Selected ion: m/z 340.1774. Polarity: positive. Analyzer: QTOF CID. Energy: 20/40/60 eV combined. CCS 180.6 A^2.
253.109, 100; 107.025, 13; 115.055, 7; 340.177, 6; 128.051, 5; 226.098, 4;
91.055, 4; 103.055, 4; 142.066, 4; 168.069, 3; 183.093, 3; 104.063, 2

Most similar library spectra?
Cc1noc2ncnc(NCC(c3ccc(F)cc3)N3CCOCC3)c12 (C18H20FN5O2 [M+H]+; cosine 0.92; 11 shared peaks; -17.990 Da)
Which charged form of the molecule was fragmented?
[M+H]+
Molecular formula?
C18H21N5O2
Key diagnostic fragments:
91.055 = benzyl/tropylium
Contained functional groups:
tertiary amine; benzene ring; morpholine; pyrimidine
Best-matching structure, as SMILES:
Cc1noc2ncnc(NCC(c3ccccc3)N3CCOCC3)c12
Give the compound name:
3-methyl-N-[2-(morpholin-4-yl)-2-phenylethyl]-[1,2]oxazolo[5,4-d]pyrimidin-4-amine
